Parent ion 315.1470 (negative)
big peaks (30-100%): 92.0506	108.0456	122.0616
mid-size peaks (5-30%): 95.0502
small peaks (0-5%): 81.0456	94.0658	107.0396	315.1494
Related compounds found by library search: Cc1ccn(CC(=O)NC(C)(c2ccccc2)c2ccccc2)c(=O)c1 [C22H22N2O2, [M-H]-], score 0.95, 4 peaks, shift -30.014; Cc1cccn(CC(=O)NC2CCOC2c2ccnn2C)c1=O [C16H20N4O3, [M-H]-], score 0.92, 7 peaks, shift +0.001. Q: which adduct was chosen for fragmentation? [M-H]-. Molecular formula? C16H20N4O3. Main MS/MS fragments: 122.0616 C7H8NO-, 108.0456 C6H6NO-, 94.0658 C6H8N-, 92.0506 C6H6N-, 81.0456 C4H5N2-. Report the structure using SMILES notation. Cc1ccn(CC(=O)NC2CCOC2c2ccnn2C)c(=O)c1. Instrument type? Bruker timsTOF Pro 2. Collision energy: 40 eV. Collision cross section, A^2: 178.0.
